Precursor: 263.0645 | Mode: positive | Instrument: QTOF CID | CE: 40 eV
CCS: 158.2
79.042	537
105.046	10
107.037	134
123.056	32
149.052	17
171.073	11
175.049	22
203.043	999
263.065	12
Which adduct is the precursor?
[M+H]+
Formulas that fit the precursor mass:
C10H9F3N2O3 (+2.7 ppm), C12H16ClFOS (-8.5 ppm), C13H14N2S2 (-10.0 ppm); 32 CHNOPSFCl formulas within 10 ppm
Which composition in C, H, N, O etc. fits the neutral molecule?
C10H9F3N2O3
Which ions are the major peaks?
203.043 C8H6F3N2O+, 123.056 C6H7N2O+
Parent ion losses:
C2H4O2 (acetic acid) to 203.043
Suggested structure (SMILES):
O=C(O)CC(NC(=O)c1ccncc1)C(F)(F)F
